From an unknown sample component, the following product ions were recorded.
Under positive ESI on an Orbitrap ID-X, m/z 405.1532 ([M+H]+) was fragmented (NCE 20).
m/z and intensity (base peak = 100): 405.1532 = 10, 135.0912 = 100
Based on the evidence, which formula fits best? C20H19F3N4O2
Which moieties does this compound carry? amide, benzene ring, pyrazole, trifluoromethyl
Predicted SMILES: Cc1oc(-c2cccc(C(F)(F)F)c2)nc1C(=O)NC1CCCc2nn(C)cc21
